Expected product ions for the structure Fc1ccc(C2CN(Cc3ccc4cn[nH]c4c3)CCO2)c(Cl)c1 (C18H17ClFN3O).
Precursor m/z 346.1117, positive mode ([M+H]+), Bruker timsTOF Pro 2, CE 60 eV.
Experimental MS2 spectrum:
TALL [30-100%] at m/z 131.061 [C8H7N2+].
MEDIUM [5-30%] at m/z 104.050, 103.055 [C8H7+], 77.039 [C6H5+].
SHORT [0-5%] at m/z 102.046.
Ion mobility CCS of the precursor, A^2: 182.2
